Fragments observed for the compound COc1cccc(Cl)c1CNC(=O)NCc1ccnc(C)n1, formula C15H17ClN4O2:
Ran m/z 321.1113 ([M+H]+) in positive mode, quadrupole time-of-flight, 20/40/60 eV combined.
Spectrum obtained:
```text
124.088, 1.00
150.067, 0.99
155.026, 0.53
125.016, 0.37
95.061, 0.32
122.072, 0.27
107.061, 0.27
172.053, 0.08
97.077, 0.08
83.061, 0.07
89.039, 0.06
321.112, 0.06
80.050, 0.05
127.031, 0.04
99.000, 0.04
91.055, 0.03
```
